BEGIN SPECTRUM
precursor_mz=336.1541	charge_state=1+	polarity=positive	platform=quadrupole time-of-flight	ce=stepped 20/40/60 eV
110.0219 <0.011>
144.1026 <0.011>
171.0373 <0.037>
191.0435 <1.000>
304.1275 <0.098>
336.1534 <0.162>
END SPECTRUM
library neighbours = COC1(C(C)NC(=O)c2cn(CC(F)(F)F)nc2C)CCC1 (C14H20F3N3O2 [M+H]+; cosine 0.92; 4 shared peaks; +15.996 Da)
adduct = [M+H]+
formula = C14H20F3N3O3
neutral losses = CH4O (methanol) to 304.1275
smiles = COCC1CC(OC)CN1C(=O)c1cn(CC(F)(F)F)nc1C
